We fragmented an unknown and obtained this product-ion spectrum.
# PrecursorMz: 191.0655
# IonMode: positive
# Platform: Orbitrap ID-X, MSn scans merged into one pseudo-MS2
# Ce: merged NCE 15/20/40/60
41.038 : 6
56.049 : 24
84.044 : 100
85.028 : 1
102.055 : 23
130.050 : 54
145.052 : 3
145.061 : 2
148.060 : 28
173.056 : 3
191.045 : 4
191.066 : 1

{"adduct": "[M+H]+", "formula": "C6H10N2O5", "class": "Carboxylic acids and derivatives / Amino acids, peptides, and analogues", "smiles": "N(C(N)=O)C(CCC(=O)O)C(=O)O", "name": "Carglumic acid", "reported_from": "Homo sapiens, Caenorhabditis elegans"}
